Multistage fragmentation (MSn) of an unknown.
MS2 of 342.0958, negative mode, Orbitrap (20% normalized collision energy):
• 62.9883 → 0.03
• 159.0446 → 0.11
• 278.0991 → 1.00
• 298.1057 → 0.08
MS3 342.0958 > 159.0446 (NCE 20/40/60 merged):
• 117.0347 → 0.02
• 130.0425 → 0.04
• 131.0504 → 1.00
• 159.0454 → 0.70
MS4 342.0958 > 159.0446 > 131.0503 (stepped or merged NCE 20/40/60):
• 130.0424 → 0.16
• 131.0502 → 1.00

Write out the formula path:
C16H15F3NO4- -(C6H8F3NO2)-> C10H7O2- -(CO)-> C9H7O-
adduct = [M-H]-
formula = C16H16F3NO4
smiles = O=C(C1COc2ccccc2C1)N1CCC(C(=O)O)(C(F)(F)F)C1
